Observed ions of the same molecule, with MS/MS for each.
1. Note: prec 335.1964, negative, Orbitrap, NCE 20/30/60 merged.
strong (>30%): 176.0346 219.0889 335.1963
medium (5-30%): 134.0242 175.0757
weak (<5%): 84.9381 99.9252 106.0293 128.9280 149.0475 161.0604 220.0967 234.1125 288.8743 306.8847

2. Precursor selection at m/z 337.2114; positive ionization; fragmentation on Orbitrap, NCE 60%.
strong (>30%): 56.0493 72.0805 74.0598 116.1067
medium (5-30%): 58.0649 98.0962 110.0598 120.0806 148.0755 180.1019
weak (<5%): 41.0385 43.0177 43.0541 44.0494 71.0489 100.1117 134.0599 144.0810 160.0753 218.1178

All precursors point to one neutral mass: 336.2037 from 335.1964 as [M-H]-, 336.2041 from 337.2114 as [M+H]+.
1. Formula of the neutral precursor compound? C18H28N2O4
2. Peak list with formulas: from the [M+H]+ precursor, 116.1067 C6H14NO+; 98.0962 C6H12N+; 74.0598 C3H8NO+; 72.0805 C4H10N+; 56.0493 C3H6N+
3. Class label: Carbonyl compounds
4. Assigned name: acebutolol
5. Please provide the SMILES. CCCC(=O)Nc1ccc(OCC(O)CNC(C)C)c(C(C)=O)c1
